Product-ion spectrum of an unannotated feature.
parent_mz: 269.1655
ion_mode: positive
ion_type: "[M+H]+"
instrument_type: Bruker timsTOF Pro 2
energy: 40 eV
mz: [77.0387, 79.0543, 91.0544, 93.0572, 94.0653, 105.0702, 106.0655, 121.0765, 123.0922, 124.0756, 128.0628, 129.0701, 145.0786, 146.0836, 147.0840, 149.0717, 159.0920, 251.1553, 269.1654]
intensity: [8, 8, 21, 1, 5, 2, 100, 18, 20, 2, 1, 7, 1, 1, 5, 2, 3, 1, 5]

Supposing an [M+H]+ ion, M works out to 269.1655 - 1.0073 = 268.1582 Da.
Exam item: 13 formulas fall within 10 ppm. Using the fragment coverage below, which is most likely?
C14H21FN2O2 -1.8 ppm, 91%
C17H20N2O +2.5 ppm, 97%
C15H25O2P -3.7 ppm, 19%
C10H17FN8 +8.2 ppm, 94%
Anyone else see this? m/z 149.0717 fits C8H9N2O+ from C17H20N2O but nothing from C10H17FN8.
On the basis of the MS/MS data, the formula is C17H20N2O (+2.5 ppm; 9 rings and double bonds).
Fragment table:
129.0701 C10H9+, loss of C7H12N2O
123.0922 C7H11N2+, loss of C10H10O
121.0765 C7H9N2+, loss of C10H12O
106.0655 C7H8N+, loss of C10H13NO
91.0544 C7H7+, loss of C10H14N2O; benzyl/tropylium
79.0543 C6H7+, loss of C11H14N2O
77.0387 C6H5+, loss of C11H16N2O; phenyl
So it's Cc1ccc(CNC(=O)CCCc2ccccc2)cn1, which fits C17H20N2O.
Exact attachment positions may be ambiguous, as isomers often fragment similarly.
